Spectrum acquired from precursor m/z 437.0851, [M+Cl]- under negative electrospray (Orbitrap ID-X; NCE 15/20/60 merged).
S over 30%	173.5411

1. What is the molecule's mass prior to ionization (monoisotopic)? 402.1162
2. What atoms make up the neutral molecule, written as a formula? C19H19FN4O3S
